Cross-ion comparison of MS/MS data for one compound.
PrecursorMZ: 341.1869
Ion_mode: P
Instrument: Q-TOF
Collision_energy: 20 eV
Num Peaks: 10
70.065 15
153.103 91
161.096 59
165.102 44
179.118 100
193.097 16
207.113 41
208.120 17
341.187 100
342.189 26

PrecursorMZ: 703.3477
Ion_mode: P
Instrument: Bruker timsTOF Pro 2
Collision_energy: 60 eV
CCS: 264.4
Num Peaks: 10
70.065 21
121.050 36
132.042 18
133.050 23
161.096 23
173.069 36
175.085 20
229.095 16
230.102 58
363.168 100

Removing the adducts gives 340.1796 from 341.1869 as [M+H]+; 340.1792 from 703.3477 as [2M+Na]+.
Formula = C20H24N2O3
Fragments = from the [M+H]+ precursor, 207.113 C11H15N2O2+, 179.118 C10H15N2O+, 165.102 C9H13N2O+, 161.096 C11H13O+, 153.103 C8H13N2O+
Smiles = Cc1cc(C2CCCN2C(=O)C(C)Oc2ccc3c(c2)CCC3)no1
